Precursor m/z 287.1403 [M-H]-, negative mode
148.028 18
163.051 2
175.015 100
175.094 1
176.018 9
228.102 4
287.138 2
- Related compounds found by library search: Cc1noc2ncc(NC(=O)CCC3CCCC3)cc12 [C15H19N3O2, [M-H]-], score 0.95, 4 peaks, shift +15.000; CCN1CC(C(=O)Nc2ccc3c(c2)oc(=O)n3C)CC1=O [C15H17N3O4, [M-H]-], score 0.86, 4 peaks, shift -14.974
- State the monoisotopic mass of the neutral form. 288.1474
- Formula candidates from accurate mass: C16H20N2O3 (+0.6 ppm), C13H24ClF3O (+2.8 ppm), C15H25ClO3 (-5.7 ppm), C9H17FN8O2 (+6.0 ppm), C12H16N8O (+10.0 ppm); 21 CHNOPSFCl formulas within 10 ppm
- Write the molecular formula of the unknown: C16H20N2O3
- Give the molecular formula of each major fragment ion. 175.015 C8H3N2O3-; 148.028 C7H4N2O2-
- Functional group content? amide, benzene ring
- Compound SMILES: N(C(=O)C1CCCCCC1)c1ccc2c(c1)oc(=O)n2C
- Instrument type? Bruker timsTOF Pro 2
- Which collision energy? 40 eV
- Collision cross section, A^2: 175.1
